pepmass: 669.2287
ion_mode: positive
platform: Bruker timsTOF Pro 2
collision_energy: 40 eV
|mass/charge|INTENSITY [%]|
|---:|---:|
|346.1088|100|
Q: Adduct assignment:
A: [2M+Na]+
Q: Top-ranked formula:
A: C16H21NO4S
Q: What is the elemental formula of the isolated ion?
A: C32H42N2NaO8S2+
Q: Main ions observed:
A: 346.1088 C16H21NNaO4S+
